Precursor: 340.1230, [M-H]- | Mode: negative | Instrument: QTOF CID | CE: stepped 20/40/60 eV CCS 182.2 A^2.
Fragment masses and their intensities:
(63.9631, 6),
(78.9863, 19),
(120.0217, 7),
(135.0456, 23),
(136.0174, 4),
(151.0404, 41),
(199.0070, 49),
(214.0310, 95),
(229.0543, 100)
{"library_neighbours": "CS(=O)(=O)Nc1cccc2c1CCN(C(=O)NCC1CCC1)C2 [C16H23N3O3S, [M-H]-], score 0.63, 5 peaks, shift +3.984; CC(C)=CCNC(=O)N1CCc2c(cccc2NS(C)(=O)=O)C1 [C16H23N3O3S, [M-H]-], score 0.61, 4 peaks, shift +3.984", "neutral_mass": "341.1297", "formula": "C16H23NO5S", "smiles": "O(C)c1cc(S(=O)(=O)CC(=O)NC2CCCC2)c(C)cc1OC"}
